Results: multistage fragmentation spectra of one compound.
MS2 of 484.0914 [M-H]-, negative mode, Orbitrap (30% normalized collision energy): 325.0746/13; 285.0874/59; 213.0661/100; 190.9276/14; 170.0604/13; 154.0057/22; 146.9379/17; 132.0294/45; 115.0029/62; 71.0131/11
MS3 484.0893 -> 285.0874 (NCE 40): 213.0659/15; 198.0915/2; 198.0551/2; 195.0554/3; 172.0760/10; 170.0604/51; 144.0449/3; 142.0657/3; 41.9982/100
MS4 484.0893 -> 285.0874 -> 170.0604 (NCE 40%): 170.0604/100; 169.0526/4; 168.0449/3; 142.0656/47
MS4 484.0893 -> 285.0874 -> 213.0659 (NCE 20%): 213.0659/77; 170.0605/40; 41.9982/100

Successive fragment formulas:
C23H19ClN3O7- -(C8H6ClNO3)-> C15H13N2O4- -(C4H5NO3)-> C11H8NO-
C23H19ClN3O7- -(C8H6ClNO3)-> C15H13N2O4- -(C3H4O2)-> C12H9N2O2-
Empirical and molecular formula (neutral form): C23H20ClN3O7
Structure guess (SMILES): O=C(O)CC(NC(=O)C(Cc1cc(=O)[nH]c2ccccc12)NC(=O)c1ccc(Cl)cc1)C(=O)O
